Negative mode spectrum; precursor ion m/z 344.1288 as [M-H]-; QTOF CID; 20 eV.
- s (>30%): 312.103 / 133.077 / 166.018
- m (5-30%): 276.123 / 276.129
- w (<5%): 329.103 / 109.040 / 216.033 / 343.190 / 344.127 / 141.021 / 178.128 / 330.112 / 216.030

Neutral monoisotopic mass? 345.1356. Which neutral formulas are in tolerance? C17H20ClN5O (+1.3 ppm), C10H23N3O10 (-6.6 ppm), C17H25ClFNOS (+9.1 ppm), C11H27N3O5S2 (-9.1 ppm); 65 CHNOPSFCl formulas within 10 ppm. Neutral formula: C17H20ClN5O. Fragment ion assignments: 312.103 C16H15ClN5-, 166.018 C7H5ClN3-, 133.077 C8H9N2-. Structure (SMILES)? COC1CC(c2nc(C)c(C)[nH]2)N(c2ncc(Cl)c(C)c2C#N)C1.
